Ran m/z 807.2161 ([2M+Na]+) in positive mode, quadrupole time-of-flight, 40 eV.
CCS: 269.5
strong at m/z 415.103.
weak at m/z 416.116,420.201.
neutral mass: 392.1148
formula: C20H16F4N2O2
precursor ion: C40H32F8N4NaO4+
